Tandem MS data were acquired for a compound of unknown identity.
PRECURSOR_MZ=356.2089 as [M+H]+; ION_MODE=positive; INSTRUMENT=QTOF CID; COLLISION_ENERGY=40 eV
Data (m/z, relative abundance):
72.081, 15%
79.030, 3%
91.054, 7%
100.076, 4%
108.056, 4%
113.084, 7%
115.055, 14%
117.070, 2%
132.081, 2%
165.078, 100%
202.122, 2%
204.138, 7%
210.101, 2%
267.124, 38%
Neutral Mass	355.2008
Precursor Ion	C19H26N5O2+
Fragments	267.124 C15H15N4O+, 165.078 C7H9N4O+, 72.081 C4H10N+
Diagnostic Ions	100.076 = methylene-morpholinium, 91.054 = benzyl/tropylium
Formula	C19H25N5O2
Smiles	CCN1CCOC(CNc2ccc(C(=O)NC)nn2)C1c1ccccc1
Name	6-({[(2S,3S)-4-ethyl-3-phenylmorpholin-2-yl]methyl}amino)-N-methylpyridazine-3-carboxamide
